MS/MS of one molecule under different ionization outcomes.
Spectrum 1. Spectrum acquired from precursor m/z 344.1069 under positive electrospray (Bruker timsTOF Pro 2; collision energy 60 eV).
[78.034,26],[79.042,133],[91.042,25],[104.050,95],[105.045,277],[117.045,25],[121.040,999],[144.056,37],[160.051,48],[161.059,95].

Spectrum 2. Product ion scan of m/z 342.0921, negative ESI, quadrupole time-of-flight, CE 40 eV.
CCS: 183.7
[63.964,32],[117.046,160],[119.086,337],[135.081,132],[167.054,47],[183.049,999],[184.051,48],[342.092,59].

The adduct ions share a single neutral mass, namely 343.0996 from 344.1069 as [M+H]+, 343.0994 from 342.0921 as [M-H]-.
What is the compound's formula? C17H17N3O3S. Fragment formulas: from the [M+H]+ precursor, 160.051 C8H6N3O+; 144.056 C8H6N3+; 79.042 C5H5N+. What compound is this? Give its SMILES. CC(C)c1cccc(S(=O)(=O)Nc2cc(-c3cccnc3)on2)c1.
